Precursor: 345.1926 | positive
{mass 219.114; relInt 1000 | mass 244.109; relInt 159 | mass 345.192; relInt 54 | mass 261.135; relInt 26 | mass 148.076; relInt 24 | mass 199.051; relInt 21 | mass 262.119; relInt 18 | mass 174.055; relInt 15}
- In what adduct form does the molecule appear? [M+H]+
- Elemental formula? C18H24N4O3
- Which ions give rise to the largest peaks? 244.109 C13H14N3O2+; 219.114 C12H15N2O2+
- Structure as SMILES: CN(C)C(=O)C1CN(Cc2noc(C(C)(C)C)n2)c2ccccc2O1
- Which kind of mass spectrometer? Bruker timsTOF Pro 2
- Collision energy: 20 eV
- CCS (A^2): 177.3
